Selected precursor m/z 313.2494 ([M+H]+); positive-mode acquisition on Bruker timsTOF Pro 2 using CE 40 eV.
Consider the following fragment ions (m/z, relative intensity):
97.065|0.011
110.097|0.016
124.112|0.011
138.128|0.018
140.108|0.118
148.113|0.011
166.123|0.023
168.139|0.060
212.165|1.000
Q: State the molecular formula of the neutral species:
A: C17H32N2O3
Q: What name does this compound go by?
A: 2-{1-ethoxy-3-hydroxy-7-azaspiro[3.5]nonan-7-yl}-N-methyl-N-(propan-2-yl)propanamide
Q: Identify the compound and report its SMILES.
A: CN(C(=O)C(C)N1CCC2(CC1)C(O)CC2OCC)C(C)C
